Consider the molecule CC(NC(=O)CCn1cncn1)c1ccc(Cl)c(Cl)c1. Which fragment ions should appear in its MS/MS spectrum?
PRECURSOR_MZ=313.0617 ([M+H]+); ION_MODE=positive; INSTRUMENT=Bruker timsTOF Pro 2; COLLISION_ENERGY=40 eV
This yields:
strong (>30%): 172.993 [C8H7Cl2+]
medium (5-30%): 72.046 [C3H6NO+] 102.047 [C8H6+] 137.016 [C8H6Cl+]
weak (<5%): 101.039 [C8H5+]
CCS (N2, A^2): 161.0
